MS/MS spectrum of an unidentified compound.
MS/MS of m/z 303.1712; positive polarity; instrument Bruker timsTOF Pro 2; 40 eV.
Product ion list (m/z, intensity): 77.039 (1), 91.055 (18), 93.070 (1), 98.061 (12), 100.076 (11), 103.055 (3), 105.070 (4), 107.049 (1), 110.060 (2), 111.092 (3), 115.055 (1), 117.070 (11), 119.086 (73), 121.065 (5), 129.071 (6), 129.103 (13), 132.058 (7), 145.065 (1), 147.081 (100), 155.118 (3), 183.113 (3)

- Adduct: [M+H]+
- Neutral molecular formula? C17H22N2O3
- Notes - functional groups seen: amide; benzene ring; pyrrolidine
- Output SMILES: CNC(=O)C1CCN(C(=O)C2CCc3cc(C)ccc3O2)C1
